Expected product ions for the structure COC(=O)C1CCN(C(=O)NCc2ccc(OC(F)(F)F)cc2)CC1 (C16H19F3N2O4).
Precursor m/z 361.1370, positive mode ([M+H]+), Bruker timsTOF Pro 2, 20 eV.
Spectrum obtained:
large (30-100%):
142.087; 144.103; 170.082; 175.037; 361.137
medium (5-30%):
112.076
small (0-5%):
84.081; 185.093
